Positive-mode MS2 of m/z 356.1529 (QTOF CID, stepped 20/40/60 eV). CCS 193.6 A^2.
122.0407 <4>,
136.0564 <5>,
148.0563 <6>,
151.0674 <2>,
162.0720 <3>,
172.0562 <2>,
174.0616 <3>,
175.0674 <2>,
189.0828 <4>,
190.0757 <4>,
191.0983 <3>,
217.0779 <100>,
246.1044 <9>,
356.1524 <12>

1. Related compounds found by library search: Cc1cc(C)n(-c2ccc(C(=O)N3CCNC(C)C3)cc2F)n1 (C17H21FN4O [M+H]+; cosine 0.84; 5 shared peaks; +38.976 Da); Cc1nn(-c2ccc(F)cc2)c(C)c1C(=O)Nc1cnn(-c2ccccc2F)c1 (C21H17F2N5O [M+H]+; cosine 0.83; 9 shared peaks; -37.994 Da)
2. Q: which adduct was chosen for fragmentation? [M+H]+
3. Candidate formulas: C15H19F2N5O3 (+0.1 ppm), C10H25N7O3S2 (-1.1 ppm), C15H27F2NO2S2 (+1.4 ppm), C18H18FN5O2 (+3.3 ppm); 55 CHNOPSFCl formulas within 10 ppm
4. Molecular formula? C18H18FN5O2
5. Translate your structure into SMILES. c1(CNC(=O)c2c(C)nn(-c3ccc(F)cc3)c2C)nc(C2CC2)no1
6. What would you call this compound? N-[(3-cyclopropyl-1,2,4-oxadiazol-5-yl)methyl]-1-(4-fluorophenyl)-3,5-dimethyl-1H-pyrazole-4-carboxamide
